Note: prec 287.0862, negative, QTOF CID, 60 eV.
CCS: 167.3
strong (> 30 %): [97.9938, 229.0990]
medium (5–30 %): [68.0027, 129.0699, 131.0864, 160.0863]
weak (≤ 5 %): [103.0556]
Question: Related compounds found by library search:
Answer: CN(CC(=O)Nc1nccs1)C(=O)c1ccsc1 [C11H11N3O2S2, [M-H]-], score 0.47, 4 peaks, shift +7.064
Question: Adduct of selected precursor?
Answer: [M-H]-
Question: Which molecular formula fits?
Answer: C15H16N2O2S
Question: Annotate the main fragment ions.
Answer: 131.0864 C10H11-; 129.0699 C10H9-; 97.9938 C3H2N2S-
Question: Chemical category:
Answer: Benzenoids > Benzene and substituted derivatives
Question: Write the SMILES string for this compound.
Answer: O=C(Nc1nccs1)C1(c2ccccc2)CCOCC1
